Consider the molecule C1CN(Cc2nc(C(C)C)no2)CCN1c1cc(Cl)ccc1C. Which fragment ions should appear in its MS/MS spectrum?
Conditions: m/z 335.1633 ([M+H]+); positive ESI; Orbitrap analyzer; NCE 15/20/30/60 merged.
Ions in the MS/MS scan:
> 42.0338, 0.03
> 70.0649, 0.34
> 117.0570, 0.03
> 144.0805, 0.06
> 145.0883, 0.10
> 152.0260, 0.03
> 180.0572, 0.18
> 208.0760, 0.11
> 223.0996, 1.00
> 335.1633, 0.11
